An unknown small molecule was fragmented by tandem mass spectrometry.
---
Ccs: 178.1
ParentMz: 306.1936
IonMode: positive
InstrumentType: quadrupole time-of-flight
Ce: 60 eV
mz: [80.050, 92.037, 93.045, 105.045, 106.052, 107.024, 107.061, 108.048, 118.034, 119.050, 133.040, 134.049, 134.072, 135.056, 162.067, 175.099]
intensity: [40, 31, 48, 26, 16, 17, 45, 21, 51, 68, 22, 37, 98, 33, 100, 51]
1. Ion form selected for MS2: [M+H]+
2. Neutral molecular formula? C15H23N5O2
3. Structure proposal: c1(C)nccn1-c1c(C(=O)NCC(O)C(C)C)c(C)nn1C
